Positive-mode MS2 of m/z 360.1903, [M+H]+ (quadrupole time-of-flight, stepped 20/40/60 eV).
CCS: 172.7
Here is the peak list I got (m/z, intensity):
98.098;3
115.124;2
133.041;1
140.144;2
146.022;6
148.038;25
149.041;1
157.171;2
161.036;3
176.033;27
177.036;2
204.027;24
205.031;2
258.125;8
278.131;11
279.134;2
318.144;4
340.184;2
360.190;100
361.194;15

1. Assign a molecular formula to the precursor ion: C17H25F3N3O2+
2. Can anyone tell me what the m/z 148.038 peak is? C6H5F3N+
3. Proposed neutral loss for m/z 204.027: C9H20N2
4. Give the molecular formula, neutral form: C17H24F3N3O2
5. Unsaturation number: 6
6. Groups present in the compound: amide; tertiary amine; pyridine; piperidine; trifluoromethyl
7. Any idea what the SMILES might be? CC(C)N1CCCC(CNC(=O)Cn2cccc(C(F)(F)F)c2=O)C1
